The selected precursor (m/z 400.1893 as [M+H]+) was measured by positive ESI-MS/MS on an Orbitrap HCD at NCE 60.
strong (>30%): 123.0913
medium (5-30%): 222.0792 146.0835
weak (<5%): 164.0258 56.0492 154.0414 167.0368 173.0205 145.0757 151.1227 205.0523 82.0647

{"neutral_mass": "399.1826", "precursor_ion": "C21H27ClN5O+", "fragments": "222.0792 C11H13ClN3+, 146.0835 C9H10N2+, 123.0913 C7H11N2+, 56.0492 C3H6N+", "formula": "C21H26ClN5O", "rdbe": "11", "groups": "amide; benzene ring; pyrazole; aryl chloride", "smiles": "Cc1nn(-c2ccc(Cl)cc2)c(NC(=O)C(C)Cc2c(C)nn(C)c2C)c1C"}
